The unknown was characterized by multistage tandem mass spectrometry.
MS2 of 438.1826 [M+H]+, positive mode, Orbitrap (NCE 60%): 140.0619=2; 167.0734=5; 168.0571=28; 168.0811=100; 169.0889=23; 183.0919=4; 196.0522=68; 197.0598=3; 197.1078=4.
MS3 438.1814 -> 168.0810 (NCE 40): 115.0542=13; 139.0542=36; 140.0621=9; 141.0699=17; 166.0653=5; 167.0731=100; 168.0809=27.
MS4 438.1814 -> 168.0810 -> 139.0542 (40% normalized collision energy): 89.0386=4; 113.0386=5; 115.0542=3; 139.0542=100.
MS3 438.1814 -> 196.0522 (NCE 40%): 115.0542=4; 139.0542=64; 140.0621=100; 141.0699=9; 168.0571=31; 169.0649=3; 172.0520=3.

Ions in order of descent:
C27H24N3O3+ -(C15H14N2O3)-> C12H10N+ -(CH3N)-> C11H7+
C27H24N3O3+ -(C14H16N3O)-> C13H8O2+
1. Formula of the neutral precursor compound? C27H23N3O3
2. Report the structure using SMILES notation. CN(Cc1cccc(-c2ccncc2)c1)C(=O)Oc1ccc(-c2ccc(C(N)=O)cc2)cc1
